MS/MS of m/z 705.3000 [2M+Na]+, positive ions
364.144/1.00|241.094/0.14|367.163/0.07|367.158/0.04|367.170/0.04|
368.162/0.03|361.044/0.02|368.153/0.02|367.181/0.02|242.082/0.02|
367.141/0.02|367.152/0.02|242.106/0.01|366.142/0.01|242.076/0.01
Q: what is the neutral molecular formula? C19H20FN3O2. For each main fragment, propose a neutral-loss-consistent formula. 241.094 C12H14N2NaO2+. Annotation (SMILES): C(=O)(c1cccc(F)c1)N1CCCC(C(=O)Nc2cccc(C)n2)C1. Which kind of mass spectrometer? Bruker timsTOF Pro 2. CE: stepped 20/40/60 eV. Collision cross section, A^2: 256.6.
